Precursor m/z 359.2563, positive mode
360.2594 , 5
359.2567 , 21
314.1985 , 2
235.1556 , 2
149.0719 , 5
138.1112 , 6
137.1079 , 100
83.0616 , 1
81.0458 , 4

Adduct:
[M+H]+
Possible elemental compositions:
C21H33F3O (+1.9 ppm), C17H35N4O2P (-2.1 ppm), C19H30N6O (+2.6 ppm), C24H32F2 (+5.1 ppm); 17 CHNOPSFCl formulas within 10 ppm
Empirical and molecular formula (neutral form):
C19H30N6O
Write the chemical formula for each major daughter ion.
149.0719 C8H9N2O+, 137.1079 C8H13N2+, 81.0458 C4H5N2+
Annotated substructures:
lactam; secondary amine; imidazole; pyrazole
Candidate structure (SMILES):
CCN1C(=O)CC(CNCc2cnn(CC(C)C)c2)C1c1nccn1C
Instrument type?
Bruker timsTOF Pro 2
Energy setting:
20 eV
Collision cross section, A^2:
188.4
